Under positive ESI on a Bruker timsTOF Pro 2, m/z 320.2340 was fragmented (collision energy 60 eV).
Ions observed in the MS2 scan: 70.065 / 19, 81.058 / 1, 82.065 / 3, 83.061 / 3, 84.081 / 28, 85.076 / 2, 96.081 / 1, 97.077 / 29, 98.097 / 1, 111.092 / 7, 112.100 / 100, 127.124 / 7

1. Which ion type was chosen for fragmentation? [M+H]+
2. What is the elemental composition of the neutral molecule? C18H29N3O2
3. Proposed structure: Cc1cccc(C)c1OCCNC(=O)CN1CCN(C)CC1C
4. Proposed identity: N-[2-(2,6-dimethylphenoxy)ethyl]-2-(2,4-dimethylpiperazin-1-yl)acetamide
